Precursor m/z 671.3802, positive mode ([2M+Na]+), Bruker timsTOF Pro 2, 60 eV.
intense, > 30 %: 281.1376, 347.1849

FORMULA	C19H24N4O
SMILES	Cc1ccn2ncc(C(=O)N(CC3CC4C=CC3C4)C(C)C)c2n1
NAME	N-({bicyclo[2.2.1]hept-5-en-2-yl}methyl)-5-methyl-N-(propan-2-yl)pyrazolo[1,5-a]pyrimidine-3-carboxamide
